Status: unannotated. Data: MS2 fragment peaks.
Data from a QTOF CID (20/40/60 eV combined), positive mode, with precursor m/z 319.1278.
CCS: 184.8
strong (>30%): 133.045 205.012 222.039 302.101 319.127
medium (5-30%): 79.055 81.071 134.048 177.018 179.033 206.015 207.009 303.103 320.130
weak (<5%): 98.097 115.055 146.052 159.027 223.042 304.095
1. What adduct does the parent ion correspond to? [M+H]+
2. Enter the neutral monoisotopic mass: 318.1202
3. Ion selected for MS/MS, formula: C17H20FN2OS+
4. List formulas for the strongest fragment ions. 302.101 C17H17FNOS+, 222.039 C11H9FNOS+, 205.012 C11H6FOS+, 179.033 C10H8FS+, 81.071 C6H9+
5. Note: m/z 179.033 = C10H8FS+
6. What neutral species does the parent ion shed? H3N (ammonia) to 302.101
7. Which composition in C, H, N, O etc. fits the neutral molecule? C17H19FN2OS
8. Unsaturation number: 9
9. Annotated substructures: amide, primary amine, benzene ring, thiophene, aryl fluoride
10. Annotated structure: NC1CCC(NC(=O)c2cc(-c3ccc(F)cc3)cs2)CC1
